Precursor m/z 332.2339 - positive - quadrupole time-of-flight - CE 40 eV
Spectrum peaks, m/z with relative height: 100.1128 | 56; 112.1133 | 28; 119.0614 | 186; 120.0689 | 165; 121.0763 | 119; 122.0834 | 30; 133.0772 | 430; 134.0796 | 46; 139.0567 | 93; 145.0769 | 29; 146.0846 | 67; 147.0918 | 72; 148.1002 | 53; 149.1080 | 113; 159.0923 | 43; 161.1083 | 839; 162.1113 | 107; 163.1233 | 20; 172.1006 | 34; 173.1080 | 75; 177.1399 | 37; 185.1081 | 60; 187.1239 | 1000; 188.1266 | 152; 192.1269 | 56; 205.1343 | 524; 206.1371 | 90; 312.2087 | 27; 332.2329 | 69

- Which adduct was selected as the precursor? [M+H]+
- Best-fit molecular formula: C19H29N3O2
- Elucidated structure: CC1CCCN(C(=O)CNc2ccccc2N2CCC(O)CC2)C1
